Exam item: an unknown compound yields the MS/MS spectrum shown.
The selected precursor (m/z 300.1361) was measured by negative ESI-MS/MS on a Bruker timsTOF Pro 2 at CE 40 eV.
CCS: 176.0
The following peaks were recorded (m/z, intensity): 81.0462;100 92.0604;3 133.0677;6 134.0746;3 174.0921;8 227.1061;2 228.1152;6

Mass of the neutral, [M-H]- basis: 300.1361 + 1.0073 = 301.1434 Da
Exam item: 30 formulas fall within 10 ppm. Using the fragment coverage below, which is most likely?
C13H20FN3O4 -1.4 ppm, 98%
C16H19N3O3 +2.4 ppm, 100%
C10H20N7O2P +5.9 ppm, 100%
C9H16FN9O2 +7.6 ppm, 100%
Rather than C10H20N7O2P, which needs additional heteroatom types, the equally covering C16H19N3O3 is selected (+2.4 ppm, RDBE 9).
Key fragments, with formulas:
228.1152 C13H14N3O-, loss of C3H4O2
174.0921 C11H12NO-, loss of C5H6N2O2
133.0677 C9H9O-, loss of C7H9N3O2
81.0462 C4H5N2-, loss of C12H13NO3
The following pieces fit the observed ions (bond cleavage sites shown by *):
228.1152 *c1cnn(C)c1C(=O)N(*)Cc1ccc(C)cc1
174.0921 *C(=O)N(CC)Cc1ccc(C)cc1
81.0462 *c1cnn(C)c1*
Identified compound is 5-{ethyl[(4-methylphenyl)methyl]carbamoyl}-1-methyl-1H-pyrazole-4-carboxylic acid; C16H19N3O3; CCN(Cc1ccc(C)cc1)C(=O)c1c(C(=O)O)cnn1C
